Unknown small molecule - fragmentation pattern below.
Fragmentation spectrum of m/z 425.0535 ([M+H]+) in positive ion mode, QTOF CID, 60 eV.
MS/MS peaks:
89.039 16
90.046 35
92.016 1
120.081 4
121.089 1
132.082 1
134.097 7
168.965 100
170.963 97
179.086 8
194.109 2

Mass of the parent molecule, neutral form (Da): 424.0456
Precursor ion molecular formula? C18H22BrN2O3S+
Which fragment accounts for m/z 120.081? C8H10N+
Which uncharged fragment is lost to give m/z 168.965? C11H16N2O3S
Formula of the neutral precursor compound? C18H21BrN2O3S
Sum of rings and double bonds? 9
Please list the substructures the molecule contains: amide; sulfonamide; benzene ring; aryl bromide
Putative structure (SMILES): Cc1cccc(C)c1NC(=O)CN(C)S(=O)(=O)Cc1cccc(Br)c1
